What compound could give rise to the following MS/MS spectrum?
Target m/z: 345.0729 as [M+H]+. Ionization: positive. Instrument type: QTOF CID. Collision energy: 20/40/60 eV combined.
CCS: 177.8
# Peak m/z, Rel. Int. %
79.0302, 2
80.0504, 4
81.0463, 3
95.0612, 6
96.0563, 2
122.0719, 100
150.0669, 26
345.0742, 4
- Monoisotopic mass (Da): 344.0652
- Precursor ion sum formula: C14H13ClF3N4O+
- Propose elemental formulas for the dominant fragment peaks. 150.0669 C7H8N3O+
- Fragment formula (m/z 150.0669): C7H8N3O+
- To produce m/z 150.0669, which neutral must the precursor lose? C7H5ClF3N
- Which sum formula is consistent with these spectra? C14H12ClF3N4O
- how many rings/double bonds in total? 9
- Annotated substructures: amide, aniline nitrogen, benzene ring, pyrimidine, trifluoromethyl, aryl chloride
- Give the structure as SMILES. CN(CC(=O)Nc1ccc(Cl)c(C(F)(F)F)c1)c1ncccn1
